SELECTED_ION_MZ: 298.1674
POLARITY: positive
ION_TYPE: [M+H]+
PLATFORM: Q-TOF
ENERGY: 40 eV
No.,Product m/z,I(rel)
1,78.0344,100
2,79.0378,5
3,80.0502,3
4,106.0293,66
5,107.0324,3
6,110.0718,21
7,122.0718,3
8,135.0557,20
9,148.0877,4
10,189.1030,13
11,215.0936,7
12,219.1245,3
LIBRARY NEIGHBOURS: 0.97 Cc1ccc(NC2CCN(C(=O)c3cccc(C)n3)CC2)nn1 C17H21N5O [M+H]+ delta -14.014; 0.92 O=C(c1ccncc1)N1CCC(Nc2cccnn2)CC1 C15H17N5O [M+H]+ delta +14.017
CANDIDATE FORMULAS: C13H28FNOS2 (+1.6 ppm), C15H24ClN3O (-2.2 ppm), C10H21F2N5O3 (-3.8 ppm), C16H19N5O (+3.9 ppm), C14H29Cl2NO (-8.4 ppm); 19 CHNOPSFCl formulas within 10 ppm
FORMULA: C16H19N5O
GROUPS: amide; pyridine; piperidine
SMILES: c1cccnc1C(=O)N1CCC(Nc2ccc(C)nn2)CC1
